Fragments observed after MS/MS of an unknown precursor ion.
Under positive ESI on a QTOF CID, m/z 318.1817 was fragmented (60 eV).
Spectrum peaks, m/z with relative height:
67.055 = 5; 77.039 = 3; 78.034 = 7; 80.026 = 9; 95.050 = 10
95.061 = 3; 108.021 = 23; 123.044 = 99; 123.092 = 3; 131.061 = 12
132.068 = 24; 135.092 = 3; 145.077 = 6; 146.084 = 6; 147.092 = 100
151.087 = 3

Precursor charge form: [M+H]+
Anyone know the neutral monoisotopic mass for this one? 317.1739
Precursor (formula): C17H24N3O3+
Which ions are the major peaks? 147.092 C9H11N2+, 132.068 C8H8N2+, 131.061 C8H7N2+, 123.044 C7H7O2+, 95.050 C6H7O+
Formula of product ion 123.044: C7H7O2+
Which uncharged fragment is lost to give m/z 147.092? C8H13NO3
What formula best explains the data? C17H23N3O3
Degrees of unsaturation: 8
Does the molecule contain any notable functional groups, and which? amide; methoxy; pyrrolidine; furan; imidazole
Structure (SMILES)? CCc1occc1C(=O)N1CC(OC)CC1c1nc(C)c(C)[nH]1
